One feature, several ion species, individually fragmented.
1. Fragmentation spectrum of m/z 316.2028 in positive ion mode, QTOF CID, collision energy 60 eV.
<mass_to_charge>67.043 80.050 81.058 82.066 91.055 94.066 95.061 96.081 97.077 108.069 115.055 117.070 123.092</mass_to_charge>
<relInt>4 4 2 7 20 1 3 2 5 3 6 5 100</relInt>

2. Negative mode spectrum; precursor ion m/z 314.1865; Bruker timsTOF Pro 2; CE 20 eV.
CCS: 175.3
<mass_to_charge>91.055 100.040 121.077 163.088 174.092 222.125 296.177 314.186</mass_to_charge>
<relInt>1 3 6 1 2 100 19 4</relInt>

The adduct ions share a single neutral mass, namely 315.1955 from 316.2028 as [M+H]+; 315.1938 from 314.1865 as [M-H]-.
1. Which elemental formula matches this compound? C18H25N3O2
2. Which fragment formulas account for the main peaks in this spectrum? from the [M-H]- precursor, 296.177 C18H22N3O-; 222.125 C11H16N3O2-; 121.077 C7H9N2-
3. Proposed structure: Cc1n[nH]c(C)c1C(C)CC(=O)NCC(O)Cc1ccccc1
